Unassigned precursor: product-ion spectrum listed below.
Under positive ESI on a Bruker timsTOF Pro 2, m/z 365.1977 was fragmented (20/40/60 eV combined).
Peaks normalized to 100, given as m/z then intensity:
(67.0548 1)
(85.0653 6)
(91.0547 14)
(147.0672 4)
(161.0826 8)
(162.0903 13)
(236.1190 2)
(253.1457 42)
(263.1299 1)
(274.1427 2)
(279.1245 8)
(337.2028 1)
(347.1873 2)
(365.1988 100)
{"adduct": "[M+H]+", "fragments": "279.1245 C16H15N4O+, 253.1457 C15H17N4+, 161.0826 C8H9N4+, 91.0547 C7H7+, 85.0653 C5H9O+", "formula": "C21H24N4O2", "smiles": "n1(Cc2ccccc2)c(C)c(C)c2c(NC(=O)C3CCCCO3)ncnc21", "name": "N-{7-benzyl-5,6-dimethyl-7H-pyrrolo[2,3-d]pyrimidin-4-yl}oxane-2-carboxamide"}
